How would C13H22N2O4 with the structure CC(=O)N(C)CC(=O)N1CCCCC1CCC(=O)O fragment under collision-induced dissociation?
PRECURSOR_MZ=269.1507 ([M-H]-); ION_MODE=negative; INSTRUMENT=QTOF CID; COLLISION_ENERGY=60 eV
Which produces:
No. | mz | Abundance [%]
1 | 87.057 | 10
2 | 97.017 | 100
3 | 109.062 | 5
4 | 110.097 | 71
5 | 112.039 | 69
6 | 136.075 | 27
7 | 138.091 | 26
8 | 156.104 | 68
